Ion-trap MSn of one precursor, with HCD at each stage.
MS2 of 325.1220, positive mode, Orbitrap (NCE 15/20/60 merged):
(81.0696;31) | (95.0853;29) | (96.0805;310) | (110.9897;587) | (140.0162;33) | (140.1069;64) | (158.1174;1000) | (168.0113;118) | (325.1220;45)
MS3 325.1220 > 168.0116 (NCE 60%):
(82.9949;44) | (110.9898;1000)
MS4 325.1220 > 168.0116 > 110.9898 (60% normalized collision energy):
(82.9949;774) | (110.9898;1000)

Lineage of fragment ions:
C15H21N2O4S+ -(C8H15NO2)-> C7H6NO2S+ -(C2H3NO)-> C5H3OS+
How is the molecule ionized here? [M+H]+
What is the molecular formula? C15H20N2O4S
Annotated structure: O=C(O)CCC1CCCN(C(=O)CNC(=O)c2cccs2)C1
